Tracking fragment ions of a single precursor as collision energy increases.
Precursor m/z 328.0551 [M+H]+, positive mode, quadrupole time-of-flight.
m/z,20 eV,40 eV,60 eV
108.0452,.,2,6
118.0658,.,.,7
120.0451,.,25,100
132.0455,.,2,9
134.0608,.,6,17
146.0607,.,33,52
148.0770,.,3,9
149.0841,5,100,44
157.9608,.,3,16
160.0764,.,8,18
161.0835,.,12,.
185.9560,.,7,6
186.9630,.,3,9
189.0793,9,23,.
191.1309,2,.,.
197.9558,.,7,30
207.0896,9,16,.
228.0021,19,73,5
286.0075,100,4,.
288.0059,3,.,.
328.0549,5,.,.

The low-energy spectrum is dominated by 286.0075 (C11H13BrNO3+), the high-energy spectrum by 120.0451 (C7H6NO+).
Fragments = 286.0075 C11H13BrNO3+; 228.0021 C9H11BrNO+; 207.0896 C11H13NO3+; 197.9558 C7H5BrNO+; 189.0793 C11H11NO2+; 161.0835 C10H11NO+; 160.0764 C10H10NO+; 157.9608 C5H5BrN+
Formula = C14H18BrNO3
Name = 1-(7-bromo-2-methyl-3,4-dihydro-2H-1,4-benzoxazin-4-yl)-2-(propan-2-yloxy)ethan-1-one
Smiles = CC(C)OCC(=O)N1CC(C)Oc2cc(Br)ccc21
